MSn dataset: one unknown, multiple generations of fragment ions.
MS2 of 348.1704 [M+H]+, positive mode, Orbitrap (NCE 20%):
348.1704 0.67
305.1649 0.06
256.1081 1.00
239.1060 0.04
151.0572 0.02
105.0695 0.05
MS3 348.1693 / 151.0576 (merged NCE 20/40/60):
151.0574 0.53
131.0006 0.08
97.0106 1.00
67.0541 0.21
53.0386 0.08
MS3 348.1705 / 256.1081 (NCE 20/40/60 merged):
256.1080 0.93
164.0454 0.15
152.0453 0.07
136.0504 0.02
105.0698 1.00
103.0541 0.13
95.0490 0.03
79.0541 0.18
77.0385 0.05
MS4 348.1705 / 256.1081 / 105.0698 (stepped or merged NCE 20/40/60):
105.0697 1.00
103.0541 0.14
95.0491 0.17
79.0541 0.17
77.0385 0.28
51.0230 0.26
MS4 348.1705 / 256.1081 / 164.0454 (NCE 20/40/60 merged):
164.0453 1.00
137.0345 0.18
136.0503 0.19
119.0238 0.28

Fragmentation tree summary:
C21H22N3O2+, minus C7H8 gives C14H14N3O2+, minus C6H5N3O2 gives C8H9+
C21H22N3O2+, minus C7H8 gives C14H14N3O2+, minus C7H8 gives C7H6N3O2+
Q: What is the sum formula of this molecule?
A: C21H21N3O2
Q: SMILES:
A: Cc1ccccc1C1NC(=O)NC2=C1C(=O)N(CCc1ccccc1)C2
